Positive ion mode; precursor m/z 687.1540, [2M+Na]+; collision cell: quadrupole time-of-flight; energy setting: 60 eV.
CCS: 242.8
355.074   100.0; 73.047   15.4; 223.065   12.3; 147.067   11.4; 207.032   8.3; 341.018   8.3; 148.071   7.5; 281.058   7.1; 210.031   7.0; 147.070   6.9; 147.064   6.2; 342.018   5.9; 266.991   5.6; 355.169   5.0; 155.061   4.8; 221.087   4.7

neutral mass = 332.0831
formula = C16H16N2O4S
smiles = COc1cc(CNC(=O)c2csc(C3CC3)n2)ccc1C(=O)O
